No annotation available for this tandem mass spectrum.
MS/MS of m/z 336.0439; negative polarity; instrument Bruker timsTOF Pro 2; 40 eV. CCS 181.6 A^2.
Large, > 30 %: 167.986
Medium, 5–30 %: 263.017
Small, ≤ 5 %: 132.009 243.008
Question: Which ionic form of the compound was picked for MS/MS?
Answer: [M-H]-
Question: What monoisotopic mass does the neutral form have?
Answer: 337.0517
Question: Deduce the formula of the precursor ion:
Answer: C16H12ClFNO4-
Question: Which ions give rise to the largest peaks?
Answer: 167.986 C7H3ClNO2-
Question: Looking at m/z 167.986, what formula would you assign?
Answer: C7H3ClNO2-
Question: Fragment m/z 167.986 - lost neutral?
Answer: C9H9FO2
Question: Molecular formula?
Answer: C16H13ClFNO4
Question: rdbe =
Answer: 10
Question: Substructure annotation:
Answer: ester; amide; methoxy; benzene ring; aryl fluoride; aryl chloride
Question: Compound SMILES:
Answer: COC(=O)COc1ccc(NC(=O)c2ccccc2F)cc1Cl
Question: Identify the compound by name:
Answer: methyl 2-[2-chloro-4-(2-fluorobenzamido)phenoxy]acetate
